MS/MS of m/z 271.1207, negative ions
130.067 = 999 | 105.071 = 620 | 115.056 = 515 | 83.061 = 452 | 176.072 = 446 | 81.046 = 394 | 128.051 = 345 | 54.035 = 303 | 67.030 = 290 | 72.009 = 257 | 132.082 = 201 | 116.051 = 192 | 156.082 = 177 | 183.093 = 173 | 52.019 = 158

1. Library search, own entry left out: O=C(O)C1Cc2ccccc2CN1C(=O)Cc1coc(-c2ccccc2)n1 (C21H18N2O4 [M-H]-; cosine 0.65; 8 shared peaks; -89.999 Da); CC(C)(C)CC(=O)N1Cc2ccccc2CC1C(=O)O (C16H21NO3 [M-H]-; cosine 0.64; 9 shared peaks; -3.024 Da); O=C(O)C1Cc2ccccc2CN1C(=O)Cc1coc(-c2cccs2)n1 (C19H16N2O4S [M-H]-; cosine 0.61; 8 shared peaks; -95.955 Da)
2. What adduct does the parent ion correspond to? [M-H]-
3. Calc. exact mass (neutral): 272.1273
4. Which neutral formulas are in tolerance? C9H19F3N4S (-1.0 ppm), C14H16N4O2 (+2.4 ppm), C13H21ClN2O2 (-4.3 ppm), C11H20ClF3N2 (+4.7 ppm); 10 CHNOPSFCl formulas within 5 ppm
5. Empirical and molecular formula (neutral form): C14H16N4O2
6. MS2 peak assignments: 130.067 C9H8N-; 115.056 C9H7-; 105.071 C8H9-
7. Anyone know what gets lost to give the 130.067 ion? C5H7N3O2
8. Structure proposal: OC(=O)C1Cc2ccccc2CN1Cc1cn(C)nn1
9. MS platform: Orbitrap ID-X
10. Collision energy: NCE 60%
